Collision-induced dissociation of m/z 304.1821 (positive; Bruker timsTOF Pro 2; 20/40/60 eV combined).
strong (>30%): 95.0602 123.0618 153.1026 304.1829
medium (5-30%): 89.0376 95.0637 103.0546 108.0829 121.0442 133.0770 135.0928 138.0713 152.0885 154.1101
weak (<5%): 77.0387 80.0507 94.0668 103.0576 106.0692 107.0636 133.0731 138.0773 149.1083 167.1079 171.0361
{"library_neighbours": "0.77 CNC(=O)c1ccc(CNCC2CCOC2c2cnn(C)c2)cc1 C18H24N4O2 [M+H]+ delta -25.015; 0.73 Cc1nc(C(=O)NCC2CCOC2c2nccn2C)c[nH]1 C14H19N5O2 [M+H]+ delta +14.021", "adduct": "[M+H]+", "neutral_mass": "303.1747", "candidate_formulas": "C17H22FN3O (+0.4 ppm), C7H20F3N9O (+1.8 ppm), C9H21N9O3 (-6.3 ppm), C9H23F2N5O4 (+9.9 ppm); 16 CHNOPSFCl formulas within 10 ppm", "formula": "C17H22FN3O", "smiles": "CC(NCC1CCOC1c1cnn(C)c1)c1cccc(F)c1"}
